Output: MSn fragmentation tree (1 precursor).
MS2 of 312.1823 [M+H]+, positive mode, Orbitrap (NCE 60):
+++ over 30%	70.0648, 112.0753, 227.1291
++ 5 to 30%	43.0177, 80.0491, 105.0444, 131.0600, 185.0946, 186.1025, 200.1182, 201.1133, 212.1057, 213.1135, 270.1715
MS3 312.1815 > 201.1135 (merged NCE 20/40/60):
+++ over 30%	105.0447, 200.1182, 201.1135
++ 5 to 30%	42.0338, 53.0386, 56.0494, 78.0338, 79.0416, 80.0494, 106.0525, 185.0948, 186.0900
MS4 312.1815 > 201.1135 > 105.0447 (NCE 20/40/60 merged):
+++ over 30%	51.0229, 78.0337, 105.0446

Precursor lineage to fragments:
C17H22N5O+ -(C6H9NO)-> C11H13N4+ -(C5H8N2)-> C6H5N2+
1. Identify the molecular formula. C17H21N5O
2. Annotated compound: 1-{4-[6-ethyl-2-(pyridin-4-yl)pyrimidin-4-yl]piperazin-1-yl}ethan-1-one
3. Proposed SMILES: CCc1cc(N2CCN(C(C)=O)CC2)nc(-c2ccncc2)n1
